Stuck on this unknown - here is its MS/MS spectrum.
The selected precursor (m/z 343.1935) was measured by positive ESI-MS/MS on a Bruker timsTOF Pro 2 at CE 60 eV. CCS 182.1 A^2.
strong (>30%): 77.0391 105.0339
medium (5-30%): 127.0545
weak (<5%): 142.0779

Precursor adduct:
[M+H]+
Which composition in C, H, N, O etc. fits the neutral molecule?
C19H23FN4O
Enter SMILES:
CCc1ncnc(NCC2CCN(C(=O)c3ccccc3)CC2)c1F
